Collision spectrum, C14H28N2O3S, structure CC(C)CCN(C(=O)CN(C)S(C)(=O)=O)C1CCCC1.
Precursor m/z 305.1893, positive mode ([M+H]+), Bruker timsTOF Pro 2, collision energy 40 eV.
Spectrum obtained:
**strong (over 30%)** 122.028 [C3H8NO2S+]
**medium (5 to 30%)** 116.108 [C6H14NO+] / 156.176 [C10H22N+] / 124.025 / 88.113 [C5H14N+]
**weak (up to 5%)** 184.170 [C11H22NO+]
CCS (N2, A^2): 174.2
